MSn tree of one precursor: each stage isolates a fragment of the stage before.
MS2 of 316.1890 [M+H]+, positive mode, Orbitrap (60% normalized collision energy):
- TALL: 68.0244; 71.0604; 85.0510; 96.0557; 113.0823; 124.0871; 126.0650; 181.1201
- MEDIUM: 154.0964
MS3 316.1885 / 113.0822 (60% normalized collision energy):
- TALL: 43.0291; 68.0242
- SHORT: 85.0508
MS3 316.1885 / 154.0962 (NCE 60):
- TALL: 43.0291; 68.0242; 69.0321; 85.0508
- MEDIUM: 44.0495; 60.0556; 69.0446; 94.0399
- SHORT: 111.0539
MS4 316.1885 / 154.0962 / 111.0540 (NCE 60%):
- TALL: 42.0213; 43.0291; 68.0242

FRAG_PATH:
C15H22N7O+, minus C10H12NO gives C5H10N6+, minus C2H5N gives C3H5N5+
Which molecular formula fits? C15H21N7O. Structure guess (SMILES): CCNc1nc(NCC)nc(NN=Cc2ccc(OC)cc2)n1.
